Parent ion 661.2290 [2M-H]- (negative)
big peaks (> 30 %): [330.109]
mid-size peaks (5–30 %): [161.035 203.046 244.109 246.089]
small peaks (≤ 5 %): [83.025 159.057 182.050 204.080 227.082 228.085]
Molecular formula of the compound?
C16H17N3O5
For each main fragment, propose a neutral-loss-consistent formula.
330.109 C16H16N3O5-; 246.089 C12H12N3O3-; 244.109 C13H14N3O2-
Please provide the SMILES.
c1(-c2noc(C)n2)cccc(C(=O)N2CCOC(CC(=O)O)C2)c1
MS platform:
Bruker timsTOF Pro 2
Which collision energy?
20/40/60 eV combined
CCS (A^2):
251.6
